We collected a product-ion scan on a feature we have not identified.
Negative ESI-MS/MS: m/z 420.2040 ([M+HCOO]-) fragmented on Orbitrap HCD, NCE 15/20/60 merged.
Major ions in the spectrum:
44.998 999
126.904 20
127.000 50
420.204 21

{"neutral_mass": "375.2059", "precursor_ion": "C23H26N5O3-", "formula": "C22H25N5O", "rdbe": "13", "groups": "amide, nitrile, benzene ring, indole, piperidine, imidazole", "smiles": "Cc1cncn1C1CCN(C(=O)c2cn(CCCC#N)c3ccccc23)CC1"}
